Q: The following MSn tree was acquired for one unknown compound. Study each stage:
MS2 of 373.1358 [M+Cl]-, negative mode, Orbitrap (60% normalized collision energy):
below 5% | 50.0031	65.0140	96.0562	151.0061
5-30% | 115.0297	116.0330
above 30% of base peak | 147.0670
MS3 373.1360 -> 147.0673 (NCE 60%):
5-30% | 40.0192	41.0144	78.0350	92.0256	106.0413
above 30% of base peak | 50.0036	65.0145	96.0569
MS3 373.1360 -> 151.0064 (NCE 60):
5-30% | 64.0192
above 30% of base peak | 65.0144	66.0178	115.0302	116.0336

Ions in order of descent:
C15H20ClF2N6O- -(C8H13ClF2N2O)-> C7H7N4-
Formula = C15H20F2N6O
Smiles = Cc1cc2nccc(NC(=O)NC3CCN(CC(F)F)CC3)n2n1
